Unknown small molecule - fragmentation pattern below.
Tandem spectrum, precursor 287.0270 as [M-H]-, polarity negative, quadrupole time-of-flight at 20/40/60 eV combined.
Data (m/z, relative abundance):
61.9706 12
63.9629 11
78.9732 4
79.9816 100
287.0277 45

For [M-H]- the neutral molecule weighs 287.0270 + 1.0073 = 288.0343.
59 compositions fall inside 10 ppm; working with C11H13ClN2O3S (+2.6 ppm; RDBE 6).
Consistent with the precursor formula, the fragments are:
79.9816 H2NO2S-, loss of C11H10ClNO
78.9732 HNO2S-, loss of C11H11ClNO
63.9629 O2S-, loss of C11H12ClN2O
61.9706 NOS-, loss of C11H12ClNO2
Fragment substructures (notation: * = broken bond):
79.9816 *S(N)(=O)=O
78.9732 *S(N)(=O)=O
The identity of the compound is NS(=O)(=O)C1CCN(C(=O)c2ccc(Cl)cc2)C1, formula C11H13ClN2O3S.
